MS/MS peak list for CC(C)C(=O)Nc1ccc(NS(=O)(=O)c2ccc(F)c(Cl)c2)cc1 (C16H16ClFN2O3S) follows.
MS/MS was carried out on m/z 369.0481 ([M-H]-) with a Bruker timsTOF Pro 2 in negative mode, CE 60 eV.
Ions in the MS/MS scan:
m/z 225.046 intensiteit 6 / m/z 198.059 intensiteit 4 / m/z 192.953 intensiteit 73 / m/z 177.103 intensiteit 63 / m/z 176.096 intensiteit 7 / m/z 144.986 intensiteit 3 / m/z 133.040 intensiteit 16 / m/z 128.991 intensiteit 100 / m/z 106.054 intensiteit 28 / m/z 92.050 intensiteit 3
CCS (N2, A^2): 184.1
